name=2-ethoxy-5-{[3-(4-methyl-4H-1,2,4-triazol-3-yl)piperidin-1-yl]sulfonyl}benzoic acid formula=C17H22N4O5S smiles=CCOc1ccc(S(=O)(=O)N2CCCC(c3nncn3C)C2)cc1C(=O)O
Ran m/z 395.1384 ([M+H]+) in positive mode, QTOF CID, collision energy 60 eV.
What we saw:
(68.050 14) [C4H6N+], (82.066 14) [C5H8N+], (83.073 26) [C5H9N+], (84.056 36) [C3H6N3+], (91.055 14) [C7H7+], (97.064 12), (110.072 100) [C5H8N3+], (121.029 21) [C7H5O2+]
(135.009 12) [C7H3O3+], (136.088 32) [C7H10N3+], (137.024 33) [C7H5O3+], (138.103 18) [C7H12N3+]
CCS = 193.4
